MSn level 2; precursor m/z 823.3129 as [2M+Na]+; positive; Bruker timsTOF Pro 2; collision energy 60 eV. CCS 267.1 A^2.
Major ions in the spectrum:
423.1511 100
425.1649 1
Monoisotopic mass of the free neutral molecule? 400.1610. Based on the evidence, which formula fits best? C19H23F3N2O4.
